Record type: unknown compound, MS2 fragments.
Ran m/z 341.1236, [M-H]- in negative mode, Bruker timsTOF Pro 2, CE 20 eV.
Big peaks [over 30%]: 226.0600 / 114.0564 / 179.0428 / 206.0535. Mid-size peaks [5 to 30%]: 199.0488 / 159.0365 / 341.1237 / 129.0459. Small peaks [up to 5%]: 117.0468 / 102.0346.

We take [M-H]-, so the intact neutral weighs 341.1236 + 1.0073 = 342.1309 Da.
Formula: C15H17F3N4O2, +1.5 ppm, RDBE 8 (one of 68 candidates at 10 ppm).
Fragments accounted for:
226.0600 C10H7F3N3-, loss of C5H9NO2
206.0535 C10H6F2N3-, loss of C5H10FNO2
114.0564 C5H8NO2-, loss of C10H8F3N3
Substructure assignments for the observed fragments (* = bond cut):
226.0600 *Nc1cnn(-c2ccccc2)c1C(F)(F)F
114.0564 *C(=O)NC(C)(C)CO
Best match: 3-(1-hydroxy-2-methylpropan-2-yl)-1-[1-phenyl-5-(trifluoromethyl)-1H-pyrazol-4-yl]urea (C15H17F3N4O2), SMILES c1cccc(-n2ncc(NC(=O)NC(C)(C)CO)c2C(F)(F)F)c1
